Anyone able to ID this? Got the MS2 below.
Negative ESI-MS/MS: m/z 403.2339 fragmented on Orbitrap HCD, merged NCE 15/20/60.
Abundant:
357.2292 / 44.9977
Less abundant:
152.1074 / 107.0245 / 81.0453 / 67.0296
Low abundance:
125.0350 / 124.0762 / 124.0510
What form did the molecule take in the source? [M+HCOO]-. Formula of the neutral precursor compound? C20H30N4O2. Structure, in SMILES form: CN(C(=O)C1CC2(CCC2)C1)C1CCCN(C(=O)Cc2ccn[nH]2)CC1.
